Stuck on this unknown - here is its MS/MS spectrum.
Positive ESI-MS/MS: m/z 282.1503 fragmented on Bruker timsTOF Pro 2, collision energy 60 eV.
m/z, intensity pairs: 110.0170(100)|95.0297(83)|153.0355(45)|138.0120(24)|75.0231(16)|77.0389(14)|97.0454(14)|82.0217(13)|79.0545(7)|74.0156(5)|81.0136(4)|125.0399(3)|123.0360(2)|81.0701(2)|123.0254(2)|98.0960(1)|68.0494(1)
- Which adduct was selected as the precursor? [M+H]+
- What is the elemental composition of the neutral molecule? C15H20FNO3
- Structural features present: amide; methoxy; benzene ring; aryl fluoride
- In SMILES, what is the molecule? COCC1(CCNC(=O)c2cc(F)ccc2OC)CC1
- What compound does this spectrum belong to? 5-fluoro-2-methoxy-N-{2-[1-(methoxymethyl)cyclopropyl]ethyl}benzamide
